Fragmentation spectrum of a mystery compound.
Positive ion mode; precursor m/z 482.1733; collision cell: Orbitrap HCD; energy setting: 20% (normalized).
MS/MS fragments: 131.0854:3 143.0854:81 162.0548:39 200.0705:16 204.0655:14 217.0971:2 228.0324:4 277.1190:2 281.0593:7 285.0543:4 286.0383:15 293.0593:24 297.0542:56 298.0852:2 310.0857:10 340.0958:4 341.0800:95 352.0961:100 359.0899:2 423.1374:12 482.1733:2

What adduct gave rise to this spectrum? [M+H]+
Which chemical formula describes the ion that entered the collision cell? C25H28N3O5S+
Exercise: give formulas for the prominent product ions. 423.1374 C23H23N2O4S+, 352.0961 C15H18N3O5S+, 310.0857 C13H16N3O4S+, 297.0542 C12H13N2O5S+, 293.0593 C13H13N2O4S+, 281.0593 C12H13N2O4S+, 200.0705 C12H10NO2+, 143.0854 C11H11+
Deduce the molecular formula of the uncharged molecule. C25H27N3O5S
Which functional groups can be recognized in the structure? amide, methoxy, sulfonamide, benzene ring
Report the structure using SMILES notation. CCc1noc(NC(C)=O)c1-c1ccc(OC)c(S(=O)(=O)N2CC=C(c3ccccc3)CC2)c1
What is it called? N-(3-ETHYL-4-{4-METHOXY-3-[(4-PHENYL-1,2,3,6-TETRAHYDROPYRIDIN-1-YL)SULFONYL]PHENYL}-1,2-OXAZOL-5-YL)ACETAMIDE
